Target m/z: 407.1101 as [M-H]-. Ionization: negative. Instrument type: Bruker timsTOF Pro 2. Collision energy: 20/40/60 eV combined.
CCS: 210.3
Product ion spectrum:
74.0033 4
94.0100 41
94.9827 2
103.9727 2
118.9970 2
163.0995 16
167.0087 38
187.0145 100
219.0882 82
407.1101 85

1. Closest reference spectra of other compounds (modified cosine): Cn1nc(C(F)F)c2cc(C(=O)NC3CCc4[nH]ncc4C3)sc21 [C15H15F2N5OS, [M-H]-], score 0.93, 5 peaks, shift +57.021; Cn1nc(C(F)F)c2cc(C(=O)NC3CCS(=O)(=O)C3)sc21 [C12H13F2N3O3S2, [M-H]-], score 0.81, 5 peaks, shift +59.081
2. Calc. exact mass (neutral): 408.1180
3. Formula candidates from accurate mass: C17H18F2N6O2S (-1.5 ppm), C11H16F3N10O2P (+6.5 ppm), C18H21ClN4O5 (-6.5 ppm), C25H16F4O (+8.9 ppm); 204 CHNOPSFCl formulas within 10 ppm
4. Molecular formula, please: C17H18F2N6O2S
5. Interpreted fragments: 219.0882 C10H11N4O2-; 187.0145 C7H5F2N2S-; 167.0087 C7H4FN2S-
6. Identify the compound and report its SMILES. c1(C)cc(N2CCC(NC(=O)c3cc4c(C(F)F)nn(C)c4s3)C2=O)n(C)n1
